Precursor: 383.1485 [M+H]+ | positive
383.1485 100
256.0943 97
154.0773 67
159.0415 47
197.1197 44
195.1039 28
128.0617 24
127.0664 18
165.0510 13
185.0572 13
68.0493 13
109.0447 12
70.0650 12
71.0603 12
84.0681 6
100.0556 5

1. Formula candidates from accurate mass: C22H22O6 (-1.1 ppm), C18H18F4N4O (-1.2 ppm), C15H25ClF2N4OS (+1.7 ppm), C11H25ClF2N4O6 (-4.8 ppm); 58 CHNOPSFCl formulas within 5 ppm
2. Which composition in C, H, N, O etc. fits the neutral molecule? C18H18F4N4O
3. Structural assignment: Cc1ncnc(N2CCN(C(=O)Cc3cccc(C(F)(F)F)c3)CC2)c1F
4. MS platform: Orbitrap ID-X, MSn scans merged into one pseudo-MS2
5. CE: NCE 20/40/45/60 merged
